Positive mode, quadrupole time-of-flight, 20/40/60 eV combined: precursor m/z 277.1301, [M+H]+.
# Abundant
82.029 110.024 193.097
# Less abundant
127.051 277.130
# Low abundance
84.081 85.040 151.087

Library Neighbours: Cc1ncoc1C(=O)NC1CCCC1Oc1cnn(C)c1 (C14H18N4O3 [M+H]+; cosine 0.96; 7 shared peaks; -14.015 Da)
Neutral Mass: 276.1222
Candidate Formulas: C8H19F3N4OS (-1.2 ppm), C13H16N4O3 (+2.1 ppm), C12H21ClN2O3 (-4.5 ppm), C13H19ClF2N2 (+8.5 ppm); 16 CHNOPSFCl formulas within 10 ppm
Formula: C13H16N4O3
Groups: amide, pyrazole
Smiles: [nH]1cc(OC2CCCC2NC(=O)c2ocnc2C)cn1
